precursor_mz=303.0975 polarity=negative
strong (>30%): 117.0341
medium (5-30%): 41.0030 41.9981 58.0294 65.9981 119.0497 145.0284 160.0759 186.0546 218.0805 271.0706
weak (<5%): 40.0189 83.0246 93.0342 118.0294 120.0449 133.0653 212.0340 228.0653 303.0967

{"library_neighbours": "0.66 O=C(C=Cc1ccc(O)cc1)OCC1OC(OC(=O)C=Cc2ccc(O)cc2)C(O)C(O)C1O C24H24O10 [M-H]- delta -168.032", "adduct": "[M-H]-", "formula": "C15H16N2O5", "fragments": "218.0805 C12H12NO3-; 145.0284 C9H5O2-; 117.0341 C8H5O-; 41.9981 CNO-; 41.0030 C2HO-", "smiles": "COC(=O)C1C2c3ccccc3OC1(C)NC(=O)N2C(C)=O", "name": "(Chimeric precursor selection)", "instrument": "Orbitrap ID-X, MSn scans merged into one pseudo-MS2", "collision_energy": "stepped or merged NCE 15/20/40/60"}
